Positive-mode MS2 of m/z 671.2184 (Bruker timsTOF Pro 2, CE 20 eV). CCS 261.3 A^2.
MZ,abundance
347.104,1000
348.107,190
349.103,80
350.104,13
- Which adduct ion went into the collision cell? [2M+Na]+
- Deduce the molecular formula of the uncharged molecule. C15H20N2O4S
